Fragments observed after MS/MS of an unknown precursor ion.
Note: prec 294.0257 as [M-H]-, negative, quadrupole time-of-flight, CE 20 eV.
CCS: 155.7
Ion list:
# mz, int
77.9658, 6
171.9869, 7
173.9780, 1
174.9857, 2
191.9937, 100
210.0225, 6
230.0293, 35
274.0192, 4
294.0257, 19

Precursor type [M-H]-; M(neutral) = 294.0257 + 1.0073 = 295.0330 Da.
Of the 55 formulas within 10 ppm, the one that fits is C10H11F2NO5S (+1.3 ppm, RDBE 5).
Main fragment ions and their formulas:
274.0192 C10H9FNO5S-, loss of hydrogen fluoride (FH)
230.0293 C9H9FNO3S-, loss of CHFO2
210.0225 C9H8NO3S-, loss of CH2F2O2
191.9937 C6H4F2NO2S-, loss of C4H6O3
171.9869 C6H3FNO2S-, loss of C4H7FO3
77.9658 NO2S-, loss of C10H10F2O3
Record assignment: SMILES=CC(O)(CNS(=O)(=O)c1c(F)cccc1F)C(=O)O; formula=C10H11F2NO5S
